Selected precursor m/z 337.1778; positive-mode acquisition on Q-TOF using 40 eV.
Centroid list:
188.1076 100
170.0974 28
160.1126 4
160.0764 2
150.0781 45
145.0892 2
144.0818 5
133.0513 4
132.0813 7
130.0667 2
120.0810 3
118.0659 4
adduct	[M+H]+
neutral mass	336.1699
formula	C18H20N6O
fragments	188.1076 C12H14NO+; 170.0974 C12H12N+; 150.0781 C6H8N5+
smiles	CC(Nc1ncnc2c1cnn2C)c1cccc(N2CCCC2=O)c1
